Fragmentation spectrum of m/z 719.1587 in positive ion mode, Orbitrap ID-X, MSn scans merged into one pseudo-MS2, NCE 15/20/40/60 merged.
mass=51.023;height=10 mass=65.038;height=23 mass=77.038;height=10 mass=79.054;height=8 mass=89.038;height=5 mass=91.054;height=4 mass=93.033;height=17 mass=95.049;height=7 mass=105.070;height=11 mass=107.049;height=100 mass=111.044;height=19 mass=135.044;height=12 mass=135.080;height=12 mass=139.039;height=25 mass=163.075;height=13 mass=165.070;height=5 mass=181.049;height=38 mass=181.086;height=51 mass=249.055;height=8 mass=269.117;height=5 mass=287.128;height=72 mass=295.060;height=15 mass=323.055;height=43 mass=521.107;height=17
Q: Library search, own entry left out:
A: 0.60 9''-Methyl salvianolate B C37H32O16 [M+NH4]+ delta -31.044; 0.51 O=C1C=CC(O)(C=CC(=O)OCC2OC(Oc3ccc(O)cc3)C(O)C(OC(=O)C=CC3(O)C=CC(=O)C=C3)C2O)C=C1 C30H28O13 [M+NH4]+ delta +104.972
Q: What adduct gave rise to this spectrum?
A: [M+H]+
Q: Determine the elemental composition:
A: C36H30O16
Q: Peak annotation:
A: 521.107 C27H21O11+, 323.055 C18H11O6+, 181.086 C10H13O3+, 181.049 C9H9O4+, 139.039 C7H7O3+, 111.044 C6H7O2+, 107.049 C7H7O+, 65.038 C5H5+
Q: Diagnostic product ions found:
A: 107.049 = hydroxybenzyl
Q: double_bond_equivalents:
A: 22
Q: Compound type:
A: Phenylpropanoids and polyketides / 2-arylbenzofuran flavonoids
Q: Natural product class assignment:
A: Shikimates and Phenylpropanoids / Lignans / Neolignans
Q: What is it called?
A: Salvianolic acid B
Q: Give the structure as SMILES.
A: O=C(C=Cc1ccc(O)c2c1C(C(=O)OC(Cc1ccc(O)c(O)c1)C(=O)O)C(c1ccc(O)c(O)c1)O2)OC(Cc1ccc(O)c(O)c1)C(=O)O
